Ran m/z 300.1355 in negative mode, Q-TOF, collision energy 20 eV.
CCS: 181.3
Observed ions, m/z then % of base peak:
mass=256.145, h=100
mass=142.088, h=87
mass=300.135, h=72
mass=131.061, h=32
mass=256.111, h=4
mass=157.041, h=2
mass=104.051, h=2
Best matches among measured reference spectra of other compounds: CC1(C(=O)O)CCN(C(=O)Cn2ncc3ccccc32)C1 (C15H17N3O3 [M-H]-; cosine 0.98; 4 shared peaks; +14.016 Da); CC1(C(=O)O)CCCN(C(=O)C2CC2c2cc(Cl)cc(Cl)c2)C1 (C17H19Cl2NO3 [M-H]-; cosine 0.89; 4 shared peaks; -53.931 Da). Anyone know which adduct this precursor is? [M-H]-. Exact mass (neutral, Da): 301.1426. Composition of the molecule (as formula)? C16H19N3O3. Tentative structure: CC1C(C(=O)O)CCCN1C(=O)Cn1ncc2ccccc21. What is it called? rac-(2R,3R)-1-[2-(1H-indazol-1-yl)acetyl]-2-methylpiperidine-3-carboxylic acid.
